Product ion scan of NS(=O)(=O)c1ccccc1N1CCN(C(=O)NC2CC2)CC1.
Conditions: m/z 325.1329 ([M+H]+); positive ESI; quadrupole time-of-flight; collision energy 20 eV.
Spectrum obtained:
m=178.0329 i=9 (C9H8NOS+); m=189.0483 i=3; m=207.0593 i=6 (C10H11N2OS+); m=225.0701 i=100 (C10H13N2O2S+); m=227.0681 i=7; m=242.0964 i=21 (C10H16N3O2S+); m=268.0754 i=11 (C11H14N3O3S+); m=325.1331 i=8 (C14H21N4O3S+)
Ion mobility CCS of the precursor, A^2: 170.6
